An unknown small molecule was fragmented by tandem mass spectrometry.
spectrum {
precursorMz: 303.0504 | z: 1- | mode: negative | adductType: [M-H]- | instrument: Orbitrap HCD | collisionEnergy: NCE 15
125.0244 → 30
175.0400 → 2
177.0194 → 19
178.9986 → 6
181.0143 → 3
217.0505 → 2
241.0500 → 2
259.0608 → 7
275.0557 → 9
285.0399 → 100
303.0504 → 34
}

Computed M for [M-H]-: 303.0504 + 1.0073 = 304.0577
Formula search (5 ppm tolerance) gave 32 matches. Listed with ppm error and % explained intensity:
C10H13ClN4O5 +0.8 ppm, 100%
C9H13N4O6P +1.3 ppm, 100%
C13H14F2O4S -1.3 ppm, 100%
C15H12O7 -2.1 ppm, 100%
Rather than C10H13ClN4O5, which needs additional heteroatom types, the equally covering C15H12O7 is selected (-2.1 ppm, RDBE 10).
Fragments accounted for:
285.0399 C15H9O6-, loss of water (H2O)
275.0557 C14H11O6-, loss of carbon monoxide (CO)
259.0608 C14H11O5-, loss of CO2
181.0143 C8H5O5-, loss of C7H6O2
178.9986 C8H3O5-, loss of C7H8O2
177.0194 C9H5O4-, loss of C6H6O3
125.0244 C6H5O3-, loss of C9H6O4
Verdict: Taxifolin, formula C15H12O7, SMILES O=C1c2c(O)cc(O)cc2OC(c2ccc(O)c(O)c2)C1O.
Biosynthetic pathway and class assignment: Shikimates and Phenylpropanoids > Flavonoids > Dihydroflavonols
